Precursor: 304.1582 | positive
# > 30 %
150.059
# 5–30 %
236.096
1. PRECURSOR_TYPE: [M+H]+
2. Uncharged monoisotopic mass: 303.1504
3. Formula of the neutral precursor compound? C14H25NO4S
4. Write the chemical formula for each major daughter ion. 236.096 C9H18NO4S+; 150.059 C5H12NO2S+
5. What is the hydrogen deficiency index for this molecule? 3
6. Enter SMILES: CCC(OC1CCCC1)C(=O)N(C)C1CCS(=O)(=O)C1
7. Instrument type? Bruker timsTOF Pro 2
8. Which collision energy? 20 eV
9. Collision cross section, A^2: 173.6
